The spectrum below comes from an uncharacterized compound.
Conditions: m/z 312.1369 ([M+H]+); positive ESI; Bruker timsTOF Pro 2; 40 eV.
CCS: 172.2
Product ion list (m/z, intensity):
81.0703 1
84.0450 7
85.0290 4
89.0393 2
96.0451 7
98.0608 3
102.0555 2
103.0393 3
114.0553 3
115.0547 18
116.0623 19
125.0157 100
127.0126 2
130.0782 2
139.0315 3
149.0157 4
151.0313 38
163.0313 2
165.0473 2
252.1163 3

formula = C16H22ClNO3
smiles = c1cc(C2CCCCCN2CC(O)CC(=O)O)ccc1Cl
